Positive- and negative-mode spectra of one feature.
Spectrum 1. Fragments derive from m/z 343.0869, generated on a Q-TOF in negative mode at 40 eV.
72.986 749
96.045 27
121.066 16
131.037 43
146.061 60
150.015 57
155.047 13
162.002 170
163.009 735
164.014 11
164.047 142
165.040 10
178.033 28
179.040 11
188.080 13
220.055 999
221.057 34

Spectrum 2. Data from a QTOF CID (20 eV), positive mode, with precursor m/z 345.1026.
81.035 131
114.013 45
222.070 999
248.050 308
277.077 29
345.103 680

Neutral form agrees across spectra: 344.0942 from 343.0869 as [M-H]-; 344.0953 from 345.1026 as [M+H]+.
{"formula": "C16H16N4O3S", "fragments": "from the [M+H]+ precursor, 248.050 C11H10N3O2S+; 222.070 C10H12N3OS+; 114.013 C3H4N3S+; 81.035 C5H5O+", "smiles": "COc1cccc(Cc2nnc(NC(=O)NCc3ccco3)s2)c1"}
